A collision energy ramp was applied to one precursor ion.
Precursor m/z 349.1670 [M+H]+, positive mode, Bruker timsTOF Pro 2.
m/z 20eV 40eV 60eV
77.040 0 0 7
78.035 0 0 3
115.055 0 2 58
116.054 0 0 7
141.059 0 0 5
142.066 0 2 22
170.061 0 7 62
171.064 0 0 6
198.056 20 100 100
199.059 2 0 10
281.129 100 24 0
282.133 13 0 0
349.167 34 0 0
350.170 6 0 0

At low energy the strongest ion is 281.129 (C17H17N2O2+), but at high energy 198.056 (C12H8NO2+) outgrows it.
Give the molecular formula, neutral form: C20H20N4O2
Canonical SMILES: O=C(c1cccnc1Oc1ccccc1)N1CCCC1Cn1cccn1
